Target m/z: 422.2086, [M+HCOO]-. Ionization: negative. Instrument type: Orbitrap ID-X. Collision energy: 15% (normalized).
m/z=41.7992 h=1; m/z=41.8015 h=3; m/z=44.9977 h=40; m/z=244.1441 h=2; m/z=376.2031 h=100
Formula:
C23H27N3O2
What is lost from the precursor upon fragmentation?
CH2O2 (formic acid from the adduct) to 376.2031
Top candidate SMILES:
O=C(NC1CC1c1cccnc1)C1CCN(C(=O)CCc2ccccc2)CC1
